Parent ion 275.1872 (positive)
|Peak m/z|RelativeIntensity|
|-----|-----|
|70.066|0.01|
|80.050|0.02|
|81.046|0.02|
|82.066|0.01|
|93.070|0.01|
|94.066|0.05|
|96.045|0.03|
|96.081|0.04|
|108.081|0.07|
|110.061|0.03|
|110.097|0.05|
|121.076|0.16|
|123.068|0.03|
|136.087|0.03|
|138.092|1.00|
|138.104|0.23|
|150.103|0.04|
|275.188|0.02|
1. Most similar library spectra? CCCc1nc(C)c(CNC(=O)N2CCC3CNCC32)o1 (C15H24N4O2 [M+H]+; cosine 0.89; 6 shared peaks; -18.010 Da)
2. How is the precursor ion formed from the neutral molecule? [M+H]+
3. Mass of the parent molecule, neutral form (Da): 274.1794
4. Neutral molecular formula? C15H22N4O
5. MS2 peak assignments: 138.104 C7H12N3+; 138.092 C8H12NO+; 121.076 C7H9N2+; 108.081 C7H10N+; 94.066 C6H8N+
6. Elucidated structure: Cc1nc(C(C)C)oc1CN1CCCC1c1ccn[nH]1
7. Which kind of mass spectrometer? Bruker timsTOF Pro 2
8. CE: stepped 20/40/60 eV
9. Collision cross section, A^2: 166.9
